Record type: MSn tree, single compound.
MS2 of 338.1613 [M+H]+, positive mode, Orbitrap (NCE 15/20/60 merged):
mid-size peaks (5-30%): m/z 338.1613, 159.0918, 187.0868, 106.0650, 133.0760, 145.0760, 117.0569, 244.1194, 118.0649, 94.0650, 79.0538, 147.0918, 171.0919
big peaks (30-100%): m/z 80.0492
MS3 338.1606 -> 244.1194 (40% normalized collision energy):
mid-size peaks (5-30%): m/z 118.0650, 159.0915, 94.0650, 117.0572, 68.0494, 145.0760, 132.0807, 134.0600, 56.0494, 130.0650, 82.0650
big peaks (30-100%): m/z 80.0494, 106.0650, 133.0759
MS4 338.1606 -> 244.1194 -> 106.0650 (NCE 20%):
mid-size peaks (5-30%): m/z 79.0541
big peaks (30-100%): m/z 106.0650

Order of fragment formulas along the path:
C18H20N5O2+ -(C6H6O)-> C12H14N5O+
Question: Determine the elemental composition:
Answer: C18H19N5O2
Question: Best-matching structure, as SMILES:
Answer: O=C(Cn1cccc1)N1CC(n2cc(COc3ccccc3)nn2)C1
Question: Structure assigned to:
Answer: 1-(3-(4-(phenoxymethyl)-1H-1,2,3-triazol-1-yl)azetidin-1-yl)-2-(1H-pyrrol-1-yl)ethanone
